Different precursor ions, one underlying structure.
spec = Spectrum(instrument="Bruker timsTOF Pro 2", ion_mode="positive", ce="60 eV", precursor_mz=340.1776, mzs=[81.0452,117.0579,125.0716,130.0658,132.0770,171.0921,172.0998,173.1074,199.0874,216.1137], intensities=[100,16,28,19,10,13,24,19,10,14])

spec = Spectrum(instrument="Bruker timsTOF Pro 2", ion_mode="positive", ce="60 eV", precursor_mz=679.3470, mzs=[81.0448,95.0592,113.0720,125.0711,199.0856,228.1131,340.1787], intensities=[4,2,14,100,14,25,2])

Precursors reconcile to 339.1703 from 340.1776 as [M+H]+, 339.1699 from 679.3470 as [2M+H]+.
1. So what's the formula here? C18H21N5O2
2. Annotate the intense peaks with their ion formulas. from the [2M+H]+ precursor, 228.1131 C13H14N3O+, 199.0856 C12H11N2O+, 125.0711 C6H9N2O+, 113.0720 C5H9N2O+, 81.0448 C4H5N2+
3. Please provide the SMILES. Cc1cc(C)n(-c2ccc(C(=O)NCc3cnn(CCO)c3)cc2)n1
4. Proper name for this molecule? 4-(3,5-dimethyl-1H-pyrazol-1-yl)-N-{[1-(2-hydroxyethyl)-1H-pyrazol-4-yl]methyl}benzamide
